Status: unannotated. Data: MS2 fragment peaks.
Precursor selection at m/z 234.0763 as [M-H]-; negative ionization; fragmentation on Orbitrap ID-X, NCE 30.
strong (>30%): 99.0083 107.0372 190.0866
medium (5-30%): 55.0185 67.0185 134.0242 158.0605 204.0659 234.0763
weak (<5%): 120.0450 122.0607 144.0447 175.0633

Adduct [M-H]- -> M = 234.0763 + 1.0073 = 235.0836 Da
Accurate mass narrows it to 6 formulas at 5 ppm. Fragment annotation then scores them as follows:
C7H14ClN5O2 -0.1 ppm, 20%
C6H14N5O3P +0.6 ppm, 67%
C7H13F4NO3 +1.8 ppm, 0%
C10H15F2NOS -2.8 ppm, 60%
C12H13NO4 -3.7 ppm, 100%
The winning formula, C12H13NO4, shows a -3.7 ppm deviation and RDBE 7.
Fragment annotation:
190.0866 C11H12NO2-, loss of carbon dioxide (CO2)
158.0605 C10H8NO-, loss of C2H4O3
134.0242 C7H4NO2-, loss of C5H8O2
107.0372 C6H5NO-, loss of C6H7O3
99.0083 C4H3O3-, loss of C8H9NO
Structural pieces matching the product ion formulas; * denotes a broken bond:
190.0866 *C1CC(=O)N(c2ccccc2OC)C1
158.0605 *c1ccccc1N1CC(*)CC1=O
99.0083 *C(=O)CC(*)C(=O)O
Solution: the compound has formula C12H13NO4 and SMILES COc1ccccc1N1CC(C(=O)O)CC1=O.
This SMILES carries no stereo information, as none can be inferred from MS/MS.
